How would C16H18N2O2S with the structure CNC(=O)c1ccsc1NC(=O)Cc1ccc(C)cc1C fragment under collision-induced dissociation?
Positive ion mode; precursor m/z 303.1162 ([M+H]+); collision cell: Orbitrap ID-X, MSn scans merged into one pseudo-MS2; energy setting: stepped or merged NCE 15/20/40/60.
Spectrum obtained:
S (above 30% of base peak) | 119.0855,126.0008,272.0740
M (5-30%) | 54.0338,65.0386,77.0385,91.0542,98.0058,157.0428
W (below 5%) | 78.0464,79.0542,95.0491,103.0542,104.0620,117.0698,254.0634
